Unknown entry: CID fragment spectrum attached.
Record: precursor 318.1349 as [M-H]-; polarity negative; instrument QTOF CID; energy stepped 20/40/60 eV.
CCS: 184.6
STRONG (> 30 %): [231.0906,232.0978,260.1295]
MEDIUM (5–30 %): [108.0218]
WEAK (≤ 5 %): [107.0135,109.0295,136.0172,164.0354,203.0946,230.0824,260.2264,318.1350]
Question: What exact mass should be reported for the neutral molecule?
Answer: 319.1420
Question: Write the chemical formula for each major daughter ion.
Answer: 260.1295 C15H18NO3-, 232.0978 C13H14NO3-, 231.0906 C13H13NO3-
Question: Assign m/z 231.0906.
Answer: C13H13NO3-
Question: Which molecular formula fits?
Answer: C17H21NO5
Question: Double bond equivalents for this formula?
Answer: 8
Question: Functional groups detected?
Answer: carboxylic acid, amide, benzene ring
Question: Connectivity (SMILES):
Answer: C=C1CCN(C(=O)c2ccc(OCC(=O)O)c(OCC)c2)CC1
